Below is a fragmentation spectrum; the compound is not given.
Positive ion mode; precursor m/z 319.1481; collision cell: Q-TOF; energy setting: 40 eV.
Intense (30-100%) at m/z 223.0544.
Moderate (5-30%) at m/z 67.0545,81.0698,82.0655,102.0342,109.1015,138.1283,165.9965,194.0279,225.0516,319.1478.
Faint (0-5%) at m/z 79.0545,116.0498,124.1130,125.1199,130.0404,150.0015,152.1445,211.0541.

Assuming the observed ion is [M+H]+, M is 319.1481 - 1.0073 = 318.1408 Da.
Mass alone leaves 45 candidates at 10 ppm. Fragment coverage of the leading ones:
C9H24ClFN6OS +1.1 ppm, 65%
C15H16F2N6 +1.2 ppm, 80%
C8H24FN6O2PS +1.6 ppm, 69%
C11H21F3N2O5 +1.8 ppm, 62%
C17H22N2O2S +2.0 ppm, 89%
m/z 165.9965 -> C7H4NO2S+ (from C17H22N2O2S); no match within C15H16F2N6.
Formula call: C17H22N2O2S | +2.0 ppm | RDBE 8
Product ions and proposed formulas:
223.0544 C10H11N2O2S+, loss of C7H12
165.9965 C7H4NO2S+, loss of C10H19N
138.1283 C9H16N+, loss of C8H7NO2S
109.1015 C8H13+, loss of C9H10N2O2S
102.0342 C7H4N+, loss of C10H19NO2S
82.0655 C5H8N+, loss of C12H15NO2S
67.0545 C5H7+, loss of C12H16N2O2S
Hence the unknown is N#Cc1ccc(S(=O)(=O)CCN2CCC3CCCCC32)cc1, corresponding to C17H22N2O2S.
